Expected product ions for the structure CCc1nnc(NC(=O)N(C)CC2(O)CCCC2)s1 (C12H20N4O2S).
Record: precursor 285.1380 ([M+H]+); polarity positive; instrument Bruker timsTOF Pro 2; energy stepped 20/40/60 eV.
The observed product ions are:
69.008/8.3,75.001/2.7,77.038/4.0,79.054/11.0,81.070/18.5,84.986/2.7,88.022/3.0,88.039/11.2,100.980/4.2,112.112/85.2,113.017/11.1,130.044/9.6,130.123/57.4,138.091/2.2,156.023/100.0,158.019/5.6,267.128/12.5,285.138/5.5
Ion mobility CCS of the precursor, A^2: 165.0
